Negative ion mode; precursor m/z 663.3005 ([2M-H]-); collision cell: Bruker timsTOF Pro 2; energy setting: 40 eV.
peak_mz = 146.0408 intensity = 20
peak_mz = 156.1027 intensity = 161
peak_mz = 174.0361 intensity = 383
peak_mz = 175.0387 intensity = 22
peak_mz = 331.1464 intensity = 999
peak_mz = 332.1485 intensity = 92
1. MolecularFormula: C18H21FN2O3
2. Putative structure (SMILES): O=C(O)CCC1CCCCN1C(=O)Cc1c[nH]c2cc(F)ccc12
